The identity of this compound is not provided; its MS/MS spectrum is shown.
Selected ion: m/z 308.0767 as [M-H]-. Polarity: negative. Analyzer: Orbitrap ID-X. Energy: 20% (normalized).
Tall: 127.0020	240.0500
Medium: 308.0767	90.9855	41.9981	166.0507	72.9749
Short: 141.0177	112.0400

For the [M-H]- case the neutral comes to 308.0767 + 1.0073 = 309.0840 Da.
Elemental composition C15H16FNO3S (+1.6 ppm, RDBE 8), picked from 21 formulas within 5 ppm.
Fragment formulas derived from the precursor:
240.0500 C11H11FNO2S-, loss of C4H4O
166.0507 C8H8NO3-, loss of C7H7FS
127.0020 C6H4FS-, loss of C9H11NO3
72.9749 C2HOS-, loss of C13H14FNO2
41.9981 CNO-, loss of C14H15FO2S; cyanate
Taken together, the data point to CC(O)(CNC(=O)CSc1ccc(F)cc1)c1ccco1 (C15H16FNO3S).
